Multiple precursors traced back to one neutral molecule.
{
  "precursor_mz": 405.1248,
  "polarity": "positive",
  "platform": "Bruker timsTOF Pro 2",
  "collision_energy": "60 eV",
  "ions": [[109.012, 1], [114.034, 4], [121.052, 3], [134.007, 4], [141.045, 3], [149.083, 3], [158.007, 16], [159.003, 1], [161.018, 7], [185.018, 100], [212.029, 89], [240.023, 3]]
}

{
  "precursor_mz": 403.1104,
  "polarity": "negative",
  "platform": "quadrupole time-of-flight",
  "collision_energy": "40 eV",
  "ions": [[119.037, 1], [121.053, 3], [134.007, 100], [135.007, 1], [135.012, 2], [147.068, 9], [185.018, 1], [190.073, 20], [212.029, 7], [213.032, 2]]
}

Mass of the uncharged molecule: 404.1175 from 405.1248 as [M+H]+; 404.1177 from 403.1104 as [M-H]-.
Assigned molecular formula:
C19H16N8OS
For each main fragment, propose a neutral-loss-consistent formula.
from the [M+H]+ precursor, 240.023 C12H6N3OS+; 212.029 C11H6N3S+; 149.083 C7H9N4+; 134.007 C7H4NS+; 121.052 C5H5N4+
Resolved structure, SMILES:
N#Cc1c(CCCNC(=O)c2nccnc2-c2nc3ccccc3s2)n[nH]c1N
